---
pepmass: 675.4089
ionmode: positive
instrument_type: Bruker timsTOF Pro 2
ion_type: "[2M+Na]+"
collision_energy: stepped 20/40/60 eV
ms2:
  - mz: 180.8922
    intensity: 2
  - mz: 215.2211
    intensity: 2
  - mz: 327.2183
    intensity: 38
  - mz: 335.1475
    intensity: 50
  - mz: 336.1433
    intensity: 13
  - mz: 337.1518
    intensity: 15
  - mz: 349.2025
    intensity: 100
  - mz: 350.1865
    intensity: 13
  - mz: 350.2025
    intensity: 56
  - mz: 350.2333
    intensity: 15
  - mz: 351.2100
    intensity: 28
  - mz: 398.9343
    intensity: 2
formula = C19H26N4O
